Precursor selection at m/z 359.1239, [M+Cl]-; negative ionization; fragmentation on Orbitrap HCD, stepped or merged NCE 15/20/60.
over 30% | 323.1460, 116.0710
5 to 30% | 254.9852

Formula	C13H20N6O4
Smiles	c1nc2c(=O)nc(N)[nH]c2n1COCCOC(=O)C(N)C(C)C
Name	Valacyclovir
